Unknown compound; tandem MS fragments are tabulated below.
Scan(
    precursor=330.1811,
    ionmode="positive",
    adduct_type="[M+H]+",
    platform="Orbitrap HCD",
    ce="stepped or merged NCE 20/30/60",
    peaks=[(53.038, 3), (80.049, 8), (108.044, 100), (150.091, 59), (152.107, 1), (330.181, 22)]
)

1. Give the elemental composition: C18H23N3O3
2. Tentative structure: CCCOc1ccc(CN2CCC(NC(=O)c3ccoc3)C2)cn1
3. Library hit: N-{1-[(6-PROPOXYPYRIDIN-3-YL)METHYL]PYRROLIDIN-3-YL}FURAN-3-CARBOXAMIDE
